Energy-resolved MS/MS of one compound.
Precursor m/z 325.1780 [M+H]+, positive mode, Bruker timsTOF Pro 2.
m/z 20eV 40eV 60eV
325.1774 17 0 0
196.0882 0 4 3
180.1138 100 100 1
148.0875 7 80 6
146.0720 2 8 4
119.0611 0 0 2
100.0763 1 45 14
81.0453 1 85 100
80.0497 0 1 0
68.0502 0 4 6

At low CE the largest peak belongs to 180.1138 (C9H14N3O+); by high CE, 81.0453 (C4H5N2+) is largest.
{"formula": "C17H20N6O", "smiles": "COC1CC(c2nc(-c3cccnc3)c[nH]2)N(Cc2ccn[nH]2)C1"}
